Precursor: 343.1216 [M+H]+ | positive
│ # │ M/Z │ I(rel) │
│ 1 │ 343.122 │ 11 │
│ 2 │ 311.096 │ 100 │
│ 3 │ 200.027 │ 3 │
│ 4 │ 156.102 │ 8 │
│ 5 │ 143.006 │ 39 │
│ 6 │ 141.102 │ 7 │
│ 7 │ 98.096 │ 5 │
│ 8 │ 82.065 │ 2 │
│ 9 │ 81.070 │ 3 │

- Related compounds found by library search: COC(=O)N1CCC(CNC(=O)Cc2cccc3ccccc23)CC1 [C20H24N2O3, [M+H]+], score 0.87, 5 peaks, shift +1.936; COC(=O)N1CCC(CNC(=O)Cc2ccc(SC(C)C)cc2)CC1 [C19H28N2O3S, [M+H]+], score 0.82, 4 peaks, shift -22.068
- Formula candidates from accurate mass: C12H19ClN8S (+0.4 ppm), C16H20ClFN2O3 (-0.9 ppm), C14H16F2N4O4 (+1.1 ppm), C15H12F2N8 (-2.9 ppm), C10H20F5N2O3P (+3.4 ppm); 39 CHNOPSFCl formulas within 5 ppm
- Which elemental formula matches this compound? C16H20ClFN2O3
- Formula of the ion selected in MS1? C16H21ClFN2O3+
- Deduced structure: COC(=O)N1CCC(CNC(=O)Cc2c(F)cccc2Cl)CC1
- Instrument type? Orbitrap ID-X
- Which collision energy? stepped or merged NCE 15/20/60
